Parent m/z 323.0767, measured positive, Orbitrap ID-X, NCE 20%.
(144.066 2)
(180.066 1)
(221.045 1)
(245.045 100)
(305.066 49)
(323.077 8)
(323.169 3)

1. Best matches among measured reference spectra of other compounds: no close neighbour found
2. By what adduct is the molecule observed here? [M+H]+
3. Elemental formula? C15H14O8
4. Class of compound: Organoheterocyclic compounds > Benzopyrans > 1-benzopyrans
5. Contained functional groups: ester; phenol; alcohol; methoxy; benzene ring
6. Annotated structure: COC(=O)c1c(O)c(O)cc2oc3c(c(=O)c12)COC(C)(O)C3
